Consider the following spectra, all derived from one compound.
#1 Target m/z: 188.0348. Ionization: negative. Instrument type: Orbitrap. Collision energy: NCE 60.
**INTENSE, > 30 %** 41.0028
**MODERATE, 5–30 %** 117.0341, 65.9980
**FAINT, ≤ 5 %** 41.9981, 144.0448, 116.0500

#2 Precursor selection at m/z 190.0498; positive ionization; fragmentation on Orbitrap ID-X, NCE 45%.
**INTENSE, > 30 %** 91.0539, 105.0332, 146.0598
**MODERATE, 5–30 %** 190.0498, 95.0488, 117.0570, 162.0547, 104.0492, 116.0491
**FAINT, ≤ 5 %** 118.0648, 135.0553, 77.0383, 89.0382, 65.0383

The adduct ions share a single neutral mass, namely 189.0421 from 188.0348 as [M-H]-; 189.0425 from 190.0498 as [M+H]+.
- Best-fit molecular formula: C10H7NO3
- What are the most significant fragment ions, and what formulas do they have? from the [M-H]- precursor, 65.9980 C3NO-
- SMILES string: O=C(O)c1cnc(-c2ccccc2)o1
